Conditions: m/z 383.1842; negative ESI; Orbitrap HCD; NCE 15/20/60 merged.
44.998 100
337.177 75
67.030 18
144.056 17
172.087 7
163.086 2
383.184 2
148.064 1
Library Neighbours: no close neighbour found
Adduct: [M+HCOO]-
Neutral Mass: 338.1855
Candidate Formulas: C18H22N6O (+1.4 ppm), C17H35ClS2 (-2.6 ppm), C10H26N8O3S (+3.4 ppm), C16H32FO2PS (+4.5 ppm); 19 CHNOPSFCl formulas within 5 ppm
Formula: C18H22N6O
Neutral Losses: CH2O2 (formic acid from the adduct) to 337.177
Smiles: Cc1nn(C)c(C)c1CCC(=O)NCc1ccc(-n2ccnc2)nc1
